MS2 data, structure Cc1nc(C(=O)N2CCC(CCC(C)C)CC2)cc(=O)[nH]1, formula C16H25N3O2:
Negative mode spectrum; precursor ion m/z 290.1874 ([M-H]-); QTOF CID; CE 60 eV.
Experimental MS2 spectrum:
218.094 999
109.041 943
108.033 893
122.049 394
164.046 311
178.063 247
177.053 198
232.111 192
Collision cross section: 185.2
